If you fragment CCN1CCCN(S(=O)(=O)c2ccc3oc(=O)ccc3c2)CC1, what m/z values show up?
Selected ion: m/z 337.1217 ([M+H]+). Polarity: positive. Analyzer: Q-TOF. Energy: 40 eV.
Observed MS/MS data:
70.065 19 C4H8N+
71.073 100 C4H9N+
72.081 48 C4H10N+
82.066 47 C5H8N+
84.081 99 C5H10N+
86.097 52 C5H12N+
97.089 24 C6H11N+
98.097 27 C6H12N+
113.108 58 C6H13N2+
127.124 27 C7H15N2+
208.990 44 C9H5O4S+
337.121 65 C16H21N2O4S+
